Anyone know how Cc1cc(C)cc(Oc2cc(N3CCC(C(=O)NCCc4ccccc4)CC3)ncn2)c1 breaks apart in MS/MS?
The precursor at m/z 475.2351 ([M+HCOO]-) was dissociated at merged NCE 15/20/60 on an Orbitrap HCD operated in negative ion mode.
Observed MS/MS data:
strong (>30%): 44.9976
medium (5-30%): 67.0295 214.0977
weak (<5%): 429.2286
